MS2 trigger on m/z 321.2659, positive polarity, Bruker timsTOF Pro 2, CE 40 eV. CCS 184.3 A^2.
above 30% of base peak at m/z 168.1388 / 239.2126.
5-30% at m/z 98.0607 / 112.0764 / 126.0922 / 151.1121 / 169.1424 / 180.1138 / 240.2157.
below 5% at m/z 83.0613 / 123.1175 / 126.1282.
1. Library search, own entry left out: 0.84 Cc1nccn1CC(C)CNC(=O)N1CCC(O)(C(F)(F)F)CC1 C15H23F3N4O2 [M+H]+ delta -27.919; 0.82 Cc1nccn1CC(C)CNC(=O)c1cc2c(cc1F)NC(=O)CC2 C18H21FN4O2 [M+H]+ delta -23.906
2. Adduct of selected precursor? [M+H]+
3. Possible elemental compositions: C16H37N2O2P (-2.0 ppm), C18H32N4O (+3.2 ppm), C17H36O5 (+7.3 ppm), C15H36N4OS (-7.4 ppm), C11H29FN10 (+8.0 ppm); 7 CHNOPSFCl formulas within 10 ppm
4. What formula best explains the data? C18H32N4O
5. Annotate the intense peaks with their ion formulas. 239.2126 C14H27N2O+, 180.1138 C9H14N3O+, 168.1388 C10H18NO+, 151.1121 C10H15O+, 126.0922 C7H12NO+, 123.1175 C9H15+, 112.0764 C6H10NO+, 98.0607 C5H8NO+
6. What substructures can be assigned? urea; piperidine; imidazole
7. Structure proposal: Cc1nccn1CC(C)CNC(=O)N1CCCCC1CC(C)C
8. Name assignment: N-[2-methyl-3-(2-methyl-1H-imidazol-1-yl)propyl]-2-(2-methylpropyl)piperidine-1-carboxamide
